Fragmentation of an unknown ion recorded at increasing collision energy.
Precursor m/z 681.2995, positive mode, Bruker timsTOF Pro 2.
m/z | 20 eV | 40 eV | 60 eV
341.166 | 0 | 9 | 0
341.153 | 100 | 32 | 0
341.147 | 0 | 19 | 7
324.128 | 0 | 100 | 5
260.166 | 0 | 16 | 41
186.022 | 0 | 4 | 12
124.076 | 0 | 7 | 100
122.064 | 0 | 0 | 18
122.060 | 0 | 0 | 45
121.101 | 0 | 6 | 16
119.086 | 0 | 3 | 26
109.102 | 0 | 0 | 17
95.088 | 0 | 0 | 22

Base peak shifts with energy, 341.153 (C16H25N2O4S+) first, then 124.076 (C7H10NO+) at the top of the ramp.
Question: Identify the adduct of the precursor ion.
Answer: [2M+H]+
Question: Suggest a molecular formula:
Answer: C16H24N2O4S
Question: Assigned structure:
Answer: COc1ccc(S(N)(=O)=O)cc1NC(=O)CCC1CCCCC1
